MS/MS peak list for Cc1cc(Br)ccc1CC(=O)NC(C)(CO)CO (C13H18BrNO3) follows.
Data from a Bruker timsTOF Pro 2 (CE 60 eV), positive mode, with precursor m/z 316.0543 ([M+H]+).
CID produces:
m/z: 104.063; intensity: 100; assignment: C8H8+
m/z: 182.981; intensity: 83; assignment: C8H8Br+
m/z: 103.055; intensity: 44; assignment: C8H7+
m/z: 78.047; intensity: 28
m/z: 77.039; intensity: 10; assignment: C6H5+
m/z: 130.065; intensity: 3; assignment: C9H8N+
m/z: 183.979; intensity: 2; assignment: C7H7BrN+
m/z: 91.056; intensity: 2; assignment: C7H7+
CCS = 163.5
